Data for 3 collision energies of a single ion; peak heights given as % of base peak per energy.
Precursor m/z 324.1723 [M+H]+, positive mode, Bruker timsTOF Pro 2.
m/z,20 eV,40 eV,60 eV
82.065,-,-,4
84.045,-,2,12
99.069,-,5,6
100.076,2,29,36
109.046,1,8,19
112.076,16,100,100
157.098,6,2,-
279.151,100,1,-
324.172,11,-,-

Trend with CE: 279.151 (C15H20FN2O2+) dominant early, 112.076 (C6H10NO+) dominant late.
Major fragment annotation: 279.151 C15H20FN2O2+; 112.076 C6H10NO+; 109.046 C7H6F+; 100.076 C5H10NO+; 84.045 C4H6NO+
Which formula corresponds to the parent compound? C16H22FN3O3
Canonical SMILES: CC1OCCN(CC(=O)N(C)Cc2ccc(F)cc2)C1C(N)=O
Identify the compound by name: (2R,3S)-4-({[(4-fluorophenyl)methyl](methyl)carbamoyl}methyl)-2-methylmorpholine-3-carboxamide
